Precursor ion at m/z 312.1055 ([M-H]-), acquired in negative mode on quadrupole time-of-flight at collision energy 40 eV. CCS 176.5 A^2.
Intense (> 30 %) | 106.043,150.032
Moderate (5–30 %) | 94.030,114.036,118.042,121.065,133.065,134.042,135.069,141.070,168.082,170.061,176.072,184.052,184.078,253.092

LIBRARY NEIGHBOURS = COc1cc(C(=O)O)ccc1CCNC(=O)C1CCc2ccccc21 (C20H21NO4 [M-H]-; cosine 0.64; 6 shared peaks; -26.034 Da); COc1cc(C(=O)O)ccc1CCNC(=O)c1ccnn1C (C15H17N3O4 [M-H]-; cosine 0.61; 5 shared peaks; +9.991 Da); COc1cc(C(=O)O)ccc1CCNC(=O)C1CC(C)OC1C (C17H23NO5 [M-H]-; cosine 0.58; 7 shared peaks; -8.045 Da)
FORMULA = C15H17F2NO4
SMILES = COc1cc(C(=O)O)ccc1CCNC(=O)C1C(C)C1(F)F
